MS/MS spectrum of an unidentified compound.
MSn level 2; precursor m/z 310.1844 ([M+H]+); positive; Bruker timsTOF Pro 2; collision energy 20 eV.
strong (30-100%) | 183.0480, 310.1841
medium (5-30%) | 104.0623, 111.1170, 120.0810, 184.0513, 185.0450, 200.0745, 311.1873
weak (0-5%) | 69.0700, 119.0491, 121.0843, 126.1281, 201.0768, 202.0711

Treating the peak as [M+H]+ leaves a neutral of 310.1844 - 1.0073 = 309.1771 Da.
Accurate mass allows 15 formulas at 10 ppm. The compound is C17H27NO2S (+2.8 ppm, 5 rings plus double bonds).
Fragment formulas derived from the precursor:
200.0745 C9H14NO2S+, loss of C8H14
183.0480 C9H11O2S+, loss of C8H17N
120.0810 C8H10N+, loss of C9H18O2S
111.1170 C8H15+, loss of C9H13NO2S
104.0623 C8H8+, loss of C9H20NO2S
Cleavage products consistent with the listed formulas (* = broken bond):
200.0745 *NCc1ccc(CS(C)(=O)=O)cc1
183.0480 *Cc1ccc(CS(C)(=O)=O)cc1
120.0810 *Cc1ccc(CN*)cc1
111.1170 *C1CCC(C)C(C)C1
We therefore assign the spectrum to CC1CCC(NCc2ccc(CS(C)(=O)=O)cc2)CC1C, a compound of formula C17H27NO2S.
